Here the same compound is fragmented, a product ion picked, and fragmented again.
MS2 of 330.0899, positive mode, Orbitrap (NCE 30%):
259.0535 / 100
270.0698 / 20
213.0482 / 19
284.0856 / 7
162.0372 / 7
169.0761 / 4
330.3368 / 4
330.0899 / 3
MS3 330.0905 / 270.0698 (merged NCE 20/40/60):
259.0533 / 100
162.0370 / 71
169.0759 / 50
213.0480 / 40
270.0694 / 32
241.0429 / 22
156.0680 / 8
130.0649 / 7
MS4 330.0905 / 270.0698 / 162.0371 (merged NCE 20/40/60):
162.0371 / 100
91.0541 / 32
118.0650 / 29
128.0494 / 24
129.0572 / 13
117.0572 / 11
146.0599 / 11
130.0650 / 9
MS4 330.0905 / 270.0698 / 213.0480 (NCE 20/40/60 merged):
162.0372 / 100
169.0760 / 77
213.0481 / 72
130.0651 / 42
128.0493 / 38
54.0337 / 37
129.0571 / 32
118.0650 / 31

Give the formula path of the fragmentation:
C16H16N3O3S+, minus C2H4O2 gives C14H12N3OS+, minus C2H3NO gives C12H9N2S+
Adduct: [M+H]+
Formula: C16H15N3O3S
Smiles: C(=O)(CNC(=O)c1csc(-c2cc3ccccc3n2C)n1)OC
